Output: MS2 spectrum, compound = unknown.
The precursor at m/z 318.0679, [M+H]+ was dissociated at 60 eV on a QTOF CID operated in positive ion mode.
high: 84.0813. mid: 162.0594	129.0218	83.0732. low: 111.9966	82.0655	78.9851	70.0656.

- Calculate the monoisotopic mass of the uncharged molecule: 317.0601
- Precursor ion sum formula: C12H17ClN3O3S+
- Which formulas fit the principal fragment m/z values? 162.0594 C6H12NO2S+, 129.0218 C5H6ClN2+, 84.0813 C5H10N+
- Deduce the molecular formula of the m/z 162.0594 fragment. C6H12NO2S+
- Neutral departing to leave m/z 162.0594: C6H5ClN2O
- Motif-indicating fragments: 84.0813 = tetrahydropyridinium (piperidine type)
- Best-fit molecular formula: C12H16ClN3O3S
- What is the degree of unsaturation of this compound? 6
- What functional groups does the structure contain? amide; sulfonamide; pyridine; piperidine; aryl chloride
- Structure, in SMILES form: CS(=O)(=O)N1CCCCC1C(=O)Nc1ccc(Cl)cn1
